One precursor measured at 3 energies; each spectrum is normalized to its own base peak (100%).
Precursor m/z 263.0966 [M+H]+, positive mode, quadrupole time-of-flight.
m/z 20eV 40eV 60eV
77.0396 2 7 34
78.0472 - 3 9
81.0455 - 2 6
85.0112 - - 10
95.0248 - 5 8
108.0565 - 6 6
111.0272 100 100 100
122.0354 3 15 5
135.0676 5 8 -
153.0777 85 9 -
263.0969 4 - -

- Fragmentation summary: 153.0777 C6H9N4O+; 122.0354 C5H4N3O+; 111.0272 C6H7S+; 85.0112 C4H5S+
- Elemental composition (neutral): C12H14N4OS
- Compound: 4-amino-N-methyl-N-[1-(thiophen-2-yl)ethyl]pyrimidine-5-carboxamide
- Give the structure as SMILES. CC(c1cccs1)N(C)C(=O)c1cncnc1N
